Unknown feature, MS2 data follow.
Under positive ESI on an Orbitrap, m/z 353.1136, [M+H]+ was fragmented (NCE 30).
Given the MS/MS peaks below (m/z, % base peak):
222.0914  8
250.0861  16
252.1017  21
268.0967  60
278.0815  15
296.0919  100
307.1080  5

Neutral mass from [M+H]+: 353.1136 - 1.0073 = 352.1063 Da.
Note: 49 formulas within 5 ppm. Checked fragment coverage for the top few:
C10H18FN6O5P +0.8 ppm, 100%
C19H16N2O5 +1.1 ppm, 100%
C8H20F3N6O2PS +1.4 ppm, 100%
C11H17F5N2O5 +1.6 ppm, 100%
Coverage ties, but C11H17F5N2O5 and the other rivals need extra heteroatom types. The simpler C19H16N2O5 is right (+1.1 ppm; RDBE 13).
Interpretation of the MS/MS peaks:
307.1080 C18H15N2O3+, loss of formic acid (or H2O + CO) (CH2O2)
278.0815 C17H12NO3+, loss of glycine (C2H5NO2)
252.1017 C16H14NO2+, loss of C3H3NO3
250.0861 C16H12NO2+, loss of C3H5NO3
222.0914 C15H12NO+, loss of C4H5NO4
These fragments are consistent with Roxadustat, C19H16N2O5 (Cc1nc(C(=O)NCC(=O)O)c(O)c2ccc(Oc3ccccc3)cc12).
